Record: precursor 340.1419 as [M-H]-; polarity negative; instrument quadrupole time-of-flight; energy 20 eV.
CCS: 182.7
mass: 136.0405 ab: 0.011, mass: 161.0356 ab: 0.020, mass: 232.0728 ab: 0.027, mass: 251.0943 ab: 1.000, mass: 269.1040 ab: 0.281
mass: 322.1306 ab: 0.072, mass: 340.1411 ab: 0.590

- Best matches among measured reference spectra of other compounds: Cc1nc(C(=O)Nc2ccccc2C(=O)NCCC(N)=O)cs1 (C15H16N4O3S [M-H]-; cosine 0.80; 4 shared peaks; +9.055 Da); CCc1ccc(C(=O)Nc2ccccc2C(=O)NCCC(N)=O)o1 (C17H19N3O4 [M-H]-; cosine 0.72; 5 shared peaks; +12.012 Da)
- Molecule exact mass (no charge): 341.1488
- what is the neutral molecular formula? C17H19N5O3
- Assigned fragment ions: 322.1306 C17H16N5O2-; 269.1040 C14H13N4O2-; 251.0943 C14H11N4O-
- What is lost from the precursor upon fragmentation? H2O (water) to 322.1306
- Which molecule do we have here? N-{2-[(2-carbamoylethyl)carbamoyl]phenyl}-5-cyclopropyl-1H-pyrazole-3-carboxamide
- Can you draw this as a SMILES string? NC(=O)CCNC(=O)c1ccccc1NC(=O)c1cc(C2CC2)[nH]n1
